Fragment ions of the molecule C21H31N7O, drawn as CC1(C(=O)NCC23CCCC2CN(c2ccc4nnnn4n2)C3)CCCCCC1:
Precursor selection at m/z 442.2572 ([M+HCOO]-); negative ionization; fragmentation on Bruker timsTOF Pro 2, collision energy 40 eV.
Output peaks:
major:
154.124 [C9H16NO-] 396.251 [C21H30N7O-]
moderate:
91.029 173.108 [C11H13N2-] 216.127 313.228
minor:
234.187 [C15H24NO-] 340.240 368.245
CCS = 207.1
